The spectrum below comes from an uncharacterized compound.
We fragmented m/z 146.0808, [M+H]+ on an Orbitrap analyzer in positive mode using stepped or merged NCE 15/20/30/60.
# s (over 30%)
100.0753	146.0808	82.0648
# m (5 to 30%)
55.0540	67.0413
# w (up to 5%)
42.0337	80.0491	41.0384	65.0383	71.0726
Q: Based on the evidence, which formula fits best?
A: C6H11NO3
Q: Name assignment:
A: 4-Hydroxy-2-methylpyrrolidine-2-carboxylic acid
Q: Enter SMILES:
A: C1NC(C)(C(=O)O)CC1O
